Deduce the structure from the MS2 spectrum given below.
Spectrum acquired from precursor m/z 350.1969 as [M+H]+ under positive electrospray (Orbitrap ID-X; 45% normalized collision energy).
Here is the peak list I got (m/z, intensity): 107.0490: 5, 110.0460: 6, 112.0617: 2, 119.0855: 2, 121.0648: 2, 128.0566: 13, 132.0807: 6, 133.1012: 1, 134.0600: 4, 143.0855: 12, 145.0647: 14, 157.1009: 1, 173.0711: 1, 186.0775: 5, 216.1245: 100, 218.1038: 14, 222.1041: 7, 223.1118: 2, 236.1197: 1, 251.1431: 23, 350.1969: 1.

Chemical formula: C20H23N5O
Propose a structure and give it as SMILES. CCc1ccc(C2CC(c3ccccc3OC)n3nc(N)nc3N2)cc1
